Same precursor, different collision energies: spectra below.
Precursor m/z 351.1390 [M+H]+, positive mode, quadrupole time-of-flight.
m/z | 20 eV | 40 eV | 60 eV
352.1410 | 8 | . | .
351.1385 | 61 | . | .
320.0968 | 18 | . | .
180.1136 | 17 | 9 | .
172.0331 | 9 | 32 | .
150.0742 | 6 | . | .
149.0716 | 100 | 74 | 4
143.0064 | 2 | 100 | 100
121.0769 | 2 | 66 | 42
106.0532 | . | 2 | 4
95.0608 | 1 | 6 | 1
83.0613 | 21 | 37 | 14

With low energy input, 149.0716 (C8H9N2O+) is the prominent product ion; with high energy input, 143.0064 (C7H5ClF+) is.
fragments: 320.0968 C16H16ClFN3O+; 180.1136 C9H14N3O+; 172.0331 C8H8ClFN+; 149.0716 C8H9N2O+; 143.0064 C7H5ClF+; 83.0613 C4H7N2+
formula: C17H20ClFN4O
smiles: CN1C(=O)CC(CNCc2cc(Cl)ccc2F)C1c1nccn1C
